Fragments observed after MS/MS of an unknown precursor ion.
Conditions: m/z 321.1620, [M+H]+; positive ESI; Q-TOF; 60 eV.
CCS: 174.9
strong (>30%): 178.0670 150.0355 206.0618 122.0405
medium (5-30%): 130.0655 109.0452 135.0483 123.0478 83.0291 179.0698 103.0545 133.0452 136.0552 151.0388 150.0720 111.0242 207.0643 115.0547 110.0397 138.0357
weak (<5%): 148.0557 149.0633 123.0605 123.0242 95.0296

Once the [M+H]+ adduct is accounted for, M = 321.1620 - 1.0073 = 320.1547 Da.
Considering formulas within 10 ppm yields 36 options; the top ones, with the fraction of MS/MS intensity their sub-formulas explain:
C8H23F2N6O3P +3.1 ppm, 51%
C17H21FN2O3 +3.4 ppm, 84%
C15H18F2N6 -4.3 ppm, 36%
C10H18F2N8O2 +8.3 ppm, 46%
Of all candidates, C17H21FN2O3 explains the product ions best (+3.4 ppm, RDBE 8).
Key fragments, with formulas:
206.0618 C11H9FNO2+, loss of C6H13NO
178.0670 C10H9FNO+, loss of C7H13NO2
150.0355 C8H5FNO+, loss of C9H17NO2
135.0483 C8H6FN+, loss of C9H16NO3
133.0452 C9H6F+, loss of C8H16N2O3
130.0655 C9H8N+, loss of C8H14FNO3
123.0478 C7H6FN+, loss of C10H16NO3
122.0405 C7H5FN+, loss of C10H17NO3
109.0452 C7H6F+, loss of C10H16N2O3; fluorobenzyl
Cleaved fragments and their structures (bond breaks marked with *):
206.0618 *C(=O)c1cc(N2CCCC2=O)ccc1F
178.0670 *c1cc(N2CCCC2=O)ccc1F
Which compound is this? 1-[4-fluoro-3-(4-hydroxy-4-methylpiperidine-1-carbonyl)phenyl]pyrrolidin-2-one, C17H21FN2O3, SMILES CC1(O)CCN(C(=O)c2cc(N3CCCC3=O)ccc2F)CC1.
